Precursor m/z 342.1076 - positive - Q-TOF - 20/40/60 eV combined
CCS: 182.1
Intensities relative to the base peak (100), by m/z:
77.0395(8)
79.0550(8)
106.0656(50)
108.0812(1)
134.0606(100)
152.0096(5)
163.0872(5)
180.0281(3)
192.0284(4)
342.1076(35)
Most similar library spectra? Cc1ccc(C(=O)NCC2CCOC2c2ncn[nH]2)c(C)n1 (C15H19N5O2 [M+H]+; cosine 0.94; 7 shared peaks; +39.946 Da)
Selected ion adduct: [M+H]+
Which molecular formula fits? C18H16FN3OS
Deduce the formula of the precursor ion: C18H17FN3OS+
Key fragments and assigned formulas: 163.0872 C9H11N2O+; 134.0606 C8H8NO+; 106.0656 C7H8N+
Which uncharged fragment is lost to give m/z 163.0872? C9H6FNS
SMILES: Cc1ccc(C(=O)NCc2nc(-c3ccccc3F)cs2)c(C)n1
